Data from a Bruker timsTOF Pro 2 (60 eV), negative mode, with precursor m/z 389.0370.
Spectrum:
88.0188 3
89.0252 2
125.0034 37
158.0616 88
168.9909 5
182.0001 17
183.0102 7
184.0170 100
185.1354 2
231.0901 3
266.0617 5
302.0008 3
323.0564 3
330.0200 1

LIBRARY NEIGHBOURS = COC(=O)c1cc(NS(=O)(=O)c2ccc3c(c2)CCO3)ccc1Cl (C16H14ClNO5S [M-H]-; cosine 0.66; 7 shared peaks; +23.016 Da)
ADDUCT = [M-H]-
CANDIDATE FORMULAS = C18H15ClN2O4S (+0.4 ppm), C10H12Cl2N10O3 (-7.2 ppm), C8H18ClF3N4O4S2 (+8.4 ppm), C14H16F5O3PS (-9.0 ppm); 232 CHNOPSFCl formulas within 10 ppm
FORMULA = C18H15ClN2O4S
FRAGMENTS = 184.0170 C8H7ClNO2-; 182.0001 C8H5ClNO2-; 88.0188 C6H2N-
SMILES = O=S(=O)(Nc1ccc(Cl)c(C(=O)OC)c1)c1cccc2cc(C)cnc12
NAME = methyl 2-chloro-5-(3-methylquinoline-8-sulfonamido)benzoate
